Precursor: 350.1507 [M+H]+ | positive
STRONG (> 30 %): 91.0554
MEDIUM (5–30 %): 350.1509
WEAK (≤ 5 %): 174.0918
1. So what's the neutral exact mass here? 349.1426
2. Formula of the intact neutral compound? C20H19N3O3
3. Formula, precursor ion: C20H20N3O3+
4. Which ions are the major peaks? 174.0918 C11H12NO+; 91.0554 C7H7+
5. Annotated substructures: lactam, methoxy, benzene ring
6. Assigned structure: COc1cccc(-c2noc(C3CC(=O)N(Cc4ccccc4)C3)n2)c1
7. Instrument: Bruker timsTOF Pro 2
8. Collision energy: 20/40/60 eV combined
9. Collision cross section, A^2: 185.9
